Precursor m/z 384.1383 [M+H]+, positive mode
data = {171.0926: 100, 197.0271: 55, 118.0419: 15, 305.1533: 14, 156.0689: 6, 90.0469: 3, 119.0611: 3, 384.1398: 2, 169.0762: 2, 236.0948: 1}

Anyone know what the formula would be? C20H21N3O3S
Contained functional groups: amide; sulfone; benzene ring; pyrrolidine; imidazole
Can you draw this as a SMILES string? n1c(C2CCCN2C(=O)c2cccc(CS(C)(=O)=O)c2)[nH]c2ccccc12
Common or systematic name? 2-{1-[3-(methanesulfonylmethyl)benzoyl]pyrrolidin-2-yl}-1H-1,3-benzodiazole
Instrument: Bruker timsTOF Pro 2
Energy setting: 40 eV
CCS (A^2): 180.2
